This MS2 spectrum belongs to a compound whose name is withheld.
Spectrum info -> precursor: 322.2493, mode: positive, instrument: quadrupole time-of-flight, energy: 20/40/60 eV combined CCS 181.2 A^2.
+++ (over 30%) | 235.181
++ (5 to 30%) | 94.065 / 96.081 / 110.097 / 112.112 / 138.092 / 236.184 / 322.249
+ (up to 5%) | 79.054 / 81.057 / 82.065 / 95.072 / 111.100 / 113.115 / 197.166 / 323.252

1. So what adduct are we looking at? [M+H]+
2. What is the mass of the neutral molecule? 321.2416
3. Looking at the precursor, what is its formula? C18H32N3O2+
4. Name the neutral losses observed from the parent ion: C4H9NO (morpholine) to 235.181
5. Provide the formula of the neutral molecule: C18H31N3O2
6. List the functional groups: tertiary amine, piperidine, morpholine
7. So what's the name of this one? 4-({1-[(5-tert-butyl-1,3-oxazol-2-yl)methyl]piperidin-4-yl}methyl)morpholine
8. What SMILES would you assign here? CC(C)(C)c1cnc(CN2CCC(CN3CCOCC3)CC2)o1
